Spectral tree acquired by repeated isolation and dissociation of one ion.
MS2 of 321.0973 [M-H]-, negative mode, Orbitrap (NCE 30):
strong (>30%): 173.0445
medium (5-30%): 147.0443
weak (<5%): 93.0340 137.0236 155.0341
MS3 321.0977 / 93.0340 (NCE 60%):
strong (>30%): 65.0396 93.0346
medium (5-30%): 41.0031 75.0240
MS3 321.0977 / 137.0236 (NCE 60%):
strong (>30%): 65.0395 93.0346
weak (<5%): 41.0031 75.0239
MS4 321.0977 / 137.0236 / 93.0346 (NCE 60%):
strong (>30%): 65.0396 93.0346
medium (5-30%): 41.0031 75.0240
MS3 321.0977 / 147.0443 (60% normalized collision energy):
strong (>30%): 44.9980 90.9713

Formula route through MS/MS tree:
C16H17O7-, minus C10H12O6 gives C6H5O-
C16H17O7-, minus C9H12O4 gives C7H5O3-, minus CO2 gives C6H5O-
C16H17O7-, minus C7H10O5 gives C9H7O2-
1. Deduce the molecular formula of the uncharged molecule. C16H18O7
2. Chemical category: Organic oxygen compounds > Organooxygen compounds
3. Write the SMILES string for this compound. O=C(C=Cc1ccccc1)OC1C(O)CC(O)(C(=O)O)CC1O
4. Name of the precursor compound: 4-O-Cinnamoylquinic acid
